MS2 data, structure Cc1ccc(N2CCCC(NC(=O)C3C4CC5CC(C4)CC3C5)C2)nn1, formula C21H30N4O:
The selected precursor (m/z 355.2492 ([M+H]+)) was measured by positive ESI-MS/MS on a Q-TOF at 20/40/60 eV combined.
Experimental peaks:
  Ion m/z    Height
===================
   93.070        57
  122.072        57
  135.117       292
  148.088        59
  176.119       334
  193.146       750
  194.143        76
  355.251       999
CCS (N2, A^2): 190.0
